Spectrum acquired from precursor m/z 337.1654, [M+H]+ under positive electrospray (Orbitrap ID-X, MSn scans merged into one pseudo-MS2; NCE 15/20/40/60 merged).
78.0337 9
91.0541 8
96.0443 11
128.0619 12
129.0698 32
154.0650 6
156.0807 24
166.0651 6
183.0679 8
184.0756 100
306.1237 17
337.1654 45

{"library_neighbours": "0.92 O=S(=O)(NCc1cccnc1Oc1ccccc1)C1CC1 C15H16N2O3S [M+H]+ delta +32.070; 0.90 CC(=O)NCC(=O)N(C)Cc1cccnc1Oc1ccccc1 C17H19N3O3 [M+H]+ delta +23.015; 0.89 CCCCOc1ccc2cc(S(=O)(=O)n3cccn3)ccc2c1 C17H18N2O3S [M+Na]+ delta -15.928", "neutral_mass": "336.1586", "candidate_formulas": "C19H20N4O2 (-1.5 ppm), C14H20F4N4O (+2.4 ppm), C13H25ClF4N2O (-3.1 ppm), C13H26Cl2N6 (-4.4 ppm); 22 CHNOPSFCl formulas within 5 ppm", "formula": "C19H20N4O2", "rdbe": "12", "smiles": "O=C(c1ccn(CC)n1)N(C)Cc1cccnc1Oc1ccccc1", "name": "1-ETHYL-N-METHYL-N-[(2-PHENOXYPYRIDIN-3-YL)METHYL]-1H-PYRAZOLE-3-CARBOXAMIDE"}
